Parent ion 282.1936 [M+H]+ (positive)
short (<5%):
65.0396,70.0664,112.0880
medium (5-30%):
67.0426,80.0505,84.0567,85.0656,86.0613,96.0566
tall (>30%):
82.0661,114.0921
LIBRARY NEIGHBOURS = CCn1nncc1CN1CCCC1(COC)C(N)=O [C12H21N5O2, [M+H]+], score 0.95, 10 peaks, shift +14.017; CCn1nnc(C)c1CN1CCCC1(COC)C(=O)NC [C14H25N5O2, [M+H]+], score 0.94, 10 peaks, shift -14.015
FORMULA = C13H23N5O2
SMILES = CCn1nnc(C)c1CN1CCCC1(COC)C(N)=O
INSTRUMENT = Bruker timsTOF Pro 2
COLLISION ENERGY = 60 eV
